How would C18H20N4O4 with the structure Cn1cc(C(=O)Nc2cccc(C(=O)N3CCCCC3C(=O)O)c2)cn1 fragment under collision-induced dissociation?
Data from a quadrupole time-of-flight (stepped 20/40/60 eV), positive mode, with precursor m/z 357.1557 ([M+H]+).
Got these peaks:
228.077 100, 109.040 66, 145.053 12, 171.056 12, 311.151 8, 153.045 5, 357.157 5, 84.081 4, 173.071 4, 200.083 2
CCS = 189.4
